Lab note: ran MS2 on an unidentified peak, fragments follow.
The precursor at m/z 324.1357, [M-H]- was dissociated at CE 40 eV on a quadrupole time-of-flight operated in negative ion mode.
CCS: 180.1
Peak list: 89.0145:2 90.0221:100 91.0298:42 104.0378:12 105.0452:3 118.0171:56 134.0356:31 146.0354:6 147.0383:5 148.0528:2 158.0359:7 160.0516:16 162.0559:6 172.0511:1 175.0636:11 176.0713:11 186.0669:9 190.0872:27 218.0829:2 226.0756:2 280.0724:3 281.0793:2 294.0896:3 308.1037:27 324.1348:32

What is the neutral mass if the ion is [M-H]-? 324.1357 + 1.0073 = 325.1430 Da.
We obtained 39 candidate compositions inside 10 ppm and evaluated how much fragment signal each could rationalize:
C18H19N3O3 +1.0 ppm, 96%
C15H20FN3O4 -2.5 ppm, 90%
C11H16FN9O2 +5.8 ppm, 91%
On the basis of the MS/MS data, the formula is C18H19N3O3 (+1.0 ppm; 11 rings and double bonds).
So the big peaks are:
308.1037 C17H14N3O3-, loss of CH4
190.0872 C11H12NO2-, loss of C7H6N2O
160.0516 C8H6N3O-, loss of C10H12O2
134.0356 C6H4N3O-, loss of C12H14O2
118.0171 C6H2N2O-, loss of C12H16NO2
91.0298 C5H3N2-, loss of C13H15NO3
90.0221 C5H2N2-, loss of C13H16NO3
Parts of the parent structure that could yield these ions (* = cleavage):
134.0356 *N(*)C(=O)c1cc(C#N)c[nH]1
118.0171 *C(=O)c1cc(C#N)c[nH]1
91.0298 *c1cc(C#N)c[nH]1
90.0221 *c1cc(C#N)c[nH]1
Verdict: 5-[3-(3,5-dimethoxyphenyl)pyrrolidine-1-carbonyl]-1H-pyrrole-3-carbonitrile, formula C18H19N3O3, SMILES N#Cc1c[nH]c(C(=O)N2CCC(c3cc(OC)cc(OC)c3)C2)c1.
FYI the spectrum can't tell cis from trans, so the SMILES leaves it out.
